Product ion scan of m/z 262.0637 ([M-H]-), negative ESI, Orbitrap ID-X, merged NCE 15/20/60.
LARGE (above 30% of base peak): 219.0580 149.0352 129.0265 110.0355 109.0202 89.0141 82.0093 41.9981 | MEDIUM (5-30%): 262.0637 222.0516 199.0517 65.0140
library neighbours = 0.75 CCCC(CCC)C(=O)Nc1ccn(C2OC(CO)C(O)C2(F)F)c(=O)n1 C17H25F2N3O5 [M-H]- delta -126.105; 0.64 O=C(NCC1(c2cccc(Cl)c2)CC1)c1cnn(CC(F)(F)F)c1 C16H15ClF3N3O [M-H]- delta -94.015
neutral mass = 263.0718
formula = C9H11F2N3O4
fragments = 219.0580 C8H9F2N2O3-, 149.0352 C7H5N2O2-, 129.0265 C5H3F2N2-, 110.0355 C4H4N3O-, 41.9981 CNO-
groups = alcohol; pyrimidine
name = gemcitabine
smiles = Nc1ccn(C2OC(CO)C(O)C2(F)F)c(=O)n1
main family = Trichocomaceae
